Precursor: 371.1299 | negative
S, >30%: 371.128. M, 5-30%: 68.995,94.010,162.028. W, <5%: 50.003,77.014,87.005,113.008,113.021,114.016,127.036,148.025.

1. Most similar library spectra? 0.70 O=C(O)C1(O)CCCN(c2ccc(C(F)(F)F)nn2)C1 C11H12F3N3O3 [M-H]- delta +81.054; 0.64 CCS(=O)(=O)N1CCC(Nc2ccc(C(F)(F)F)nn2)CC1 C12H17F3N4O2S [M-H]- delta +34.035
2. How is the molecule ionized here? [M-H]-
3. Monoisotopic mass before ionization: 372.1373
4. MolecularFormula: C17H17F5N4
5. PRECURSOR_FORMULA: C17H16F5N4-
6. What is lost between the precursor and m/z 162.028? C12H13F2N
7. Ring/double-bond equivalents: 9
8. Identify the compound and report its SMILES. Fc1ccc(CN2CCC(Nc3ccc(C(F)(F)F)nn3)CC2)cc1F
9. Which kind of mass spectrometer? Orbitrap ID-X
10. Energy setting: merged NCE 20/45/60
